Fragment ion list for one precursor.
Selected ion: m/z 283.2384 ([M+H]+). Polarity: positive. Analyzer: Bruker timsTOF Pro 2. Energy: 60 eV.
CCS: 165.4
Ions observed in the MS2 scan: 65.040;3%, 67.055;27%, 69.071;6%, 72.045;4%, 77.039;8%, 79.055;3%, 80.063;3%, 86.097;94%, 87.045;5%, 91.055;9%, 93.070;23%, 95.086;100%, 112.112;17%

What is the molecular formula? C16H30N2O2
Output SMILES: COCCC(=O)NCC1(N2CCCCC2)CCCCC1
